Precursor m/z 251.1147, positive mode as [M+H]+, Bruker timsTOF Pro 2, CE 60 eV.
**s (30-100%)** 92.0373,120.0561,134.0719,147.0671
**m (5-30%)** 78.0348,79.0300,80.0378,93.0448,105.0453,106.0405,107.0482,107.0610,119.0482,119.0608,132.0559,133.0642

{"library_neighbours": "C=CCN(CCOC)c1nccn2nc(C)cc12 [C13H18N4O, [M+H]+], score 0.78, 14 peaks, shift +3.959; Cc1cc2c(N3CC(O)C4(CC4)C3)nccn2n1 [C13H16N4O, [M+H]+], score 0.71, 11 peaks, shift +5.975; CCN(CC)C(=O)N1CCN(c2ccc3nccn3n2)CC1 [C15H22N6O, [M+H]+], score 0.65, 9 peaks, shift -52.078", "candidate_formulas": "C11H14N4O3 (+3.3 ppm), C10H19ClN2O3 (-4.0 ppm), C9H16F2N4S (+4.2 ppm), C9H11FN8 (-6.6 ppm); 11 CHNOPSFCl formulas within 10 ppm", "formula": "C11H14N4O3", "fragments": "147.0671 C7H7N4+; 134.0719 C7H8N3+; 132.0559 C7H6N3+; 120.0561 C6H6N3+", "smiles": "Cc1cc2c(NCC(C)(O)C(=O)O)nccn2n1"}
